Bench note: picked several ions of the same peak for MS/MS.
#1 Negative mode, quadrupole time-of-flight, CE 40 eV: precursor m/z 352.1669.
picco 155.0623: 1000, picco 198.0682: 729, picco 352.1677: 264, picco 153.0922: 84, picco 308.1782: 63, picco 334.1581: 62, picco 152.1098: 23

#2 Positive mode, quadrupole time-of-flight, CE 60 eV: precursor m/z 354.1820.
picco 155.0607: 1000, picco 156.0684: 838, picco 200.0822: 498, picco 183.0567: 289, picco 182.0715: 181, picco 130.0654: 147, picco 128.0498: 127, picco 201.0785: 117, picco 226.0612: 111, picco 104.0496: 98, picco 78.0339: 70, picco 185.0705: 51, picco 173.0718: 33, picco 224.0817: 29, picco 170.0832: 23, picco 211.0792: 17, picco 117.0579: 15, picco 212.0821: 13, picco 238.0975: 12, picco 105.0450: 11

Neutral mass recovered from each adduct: 353.1742 from 352.1669 as [M-H]-, 353.1747 from 354.1820 as [M+H]+.
FORMULA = C20H23N3O3
FRAGMENTS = from the [M-H]- precursor, 334.1581 C20H20N3O2-; 308.1782 C19H22N3O-; 198.0682 C11H8N3O-; 155.0623 C10H7N2-; 153.0922 C9H13O2-
SMILES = C1(NC(=O)c2ccc(-c3ccccn3)nc2)CCCCCCC1C(=O)O
